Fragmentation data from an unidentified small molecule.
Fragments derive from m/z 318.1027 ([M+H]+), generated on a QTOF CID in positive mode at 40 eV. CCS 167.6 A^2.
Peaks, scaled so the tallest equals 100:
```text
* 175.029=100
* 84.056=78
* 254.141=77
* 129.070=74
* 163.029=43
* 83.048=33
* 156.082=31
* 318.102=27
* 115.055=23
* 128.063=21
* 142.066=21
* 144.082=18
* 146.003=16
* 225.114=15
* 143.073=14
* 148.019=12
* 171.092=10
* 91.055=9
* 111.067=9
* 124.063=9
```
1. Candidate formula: C14H15N5O2S
2. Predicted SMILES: Cn1cnnc1S(=O)(=O)N1CC(C#N)C(c2ccccc2)C1
